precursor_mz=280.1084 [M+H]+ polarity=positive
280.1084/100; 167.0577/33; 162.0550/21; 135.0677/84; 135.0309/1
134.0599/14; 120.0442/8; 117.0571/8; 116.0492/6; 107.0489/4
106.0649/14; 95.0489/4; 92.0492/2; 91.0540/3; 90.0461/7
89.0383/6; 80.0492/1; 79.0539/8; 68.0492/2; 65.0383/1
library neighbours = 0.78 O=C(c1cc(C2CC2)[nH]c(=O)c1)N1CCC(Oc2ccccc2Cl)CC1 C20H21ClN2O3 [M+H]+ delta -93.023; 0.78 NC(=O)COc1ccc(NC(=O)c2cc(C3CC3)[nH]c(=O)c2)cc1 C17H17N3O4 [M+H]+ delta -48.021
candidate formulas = C8H15ClFN7O (+0.2 ppm), C10H18ClF4NO (-0.6 ppm), C16H13N3O2 (+1.2 ppm); 14 CHNOPSFCl formulas within 5 ppm
formula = C16H13N3O2
fragments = 135.0677 C8H9NO+; 134.0599 C8H8NO+; 117.0571 C8H7N+; 106.0649 C7H8N+; 79.0539 C6H7+
smiles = O=c1cc(-c2nc(-c3ccccc3)no2)cc(C2CC2)[nH]1
instrument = Orbitrap ID-X
collision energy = merged NCE 20/45/60
